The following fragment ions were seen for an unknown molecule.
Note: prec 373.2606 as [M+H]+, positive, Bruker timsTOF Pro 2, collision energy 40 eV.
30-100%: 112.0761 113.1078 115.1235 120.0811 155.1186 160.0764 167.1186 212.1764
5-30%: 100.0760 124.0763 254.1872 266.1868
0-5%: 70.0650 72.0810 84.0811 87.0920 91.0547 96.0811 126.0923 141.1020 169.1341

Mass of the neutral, [M+H]+ basis: 373.2606 - 1.0073 = 372.2533 Da
25 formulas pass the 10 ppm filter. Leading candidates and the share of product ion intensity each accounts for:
C18H33FN4O3 -0.9 ppm, 87%
C21H32N4O2 +2.1 ppm, 99%
C14H29FN10O +6.3 ppm, 83%
C18H36N4O2S -6.9 ppm, 87%
Going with C21H32N4O2 here - most fragments fit it, +2.1 ppm off, RDBE 8.
Diagnostic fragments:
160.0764 C10H10NO+, loss of C11H23N3O
155.1186 C8H15N2O+, loss of C13H18N2O
115.1235 C6H15N2+, loss of C15H18N2O2
113.1078 C6H13N2+, loss of C15H20N2O2
112.0761 C6H10NO+, loss of C15H23N3O
For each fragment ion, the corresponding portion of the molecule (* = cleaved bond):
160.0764 *C(=O)CCNc1ccccc1C
115.1235 *CN1CCCN(*)CC1
113.1078 *CN1CCCN(*)CC1
112.0761 *CC(=O)N1CCCC1
Assigned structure Cc1ccccc1NCCC(=O)N1CCCN(CC(=O)N2CCCC2)CC1; molecular formula C21H32N4O2.
